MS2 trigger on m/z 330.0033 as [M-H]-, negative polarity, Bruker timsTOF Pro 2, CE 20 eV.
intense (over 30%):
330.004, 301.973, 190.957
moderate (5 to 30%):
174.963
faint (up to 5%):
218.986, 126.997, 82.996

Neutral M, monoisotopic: 331.0104. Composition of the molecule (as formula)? C13H14ClNO3S2. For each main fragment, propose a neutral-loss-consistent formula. 301.973 C11H9ClNO3S2-, 190.957 C6H4ClO3S-, 174.963 C6H4ClO2S-, 126.997 C6H4ClO-. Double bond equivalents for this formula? 7. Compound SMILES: CCOc1ccc(Cl)cc1S(=O)(=O)NCc1cccs1.
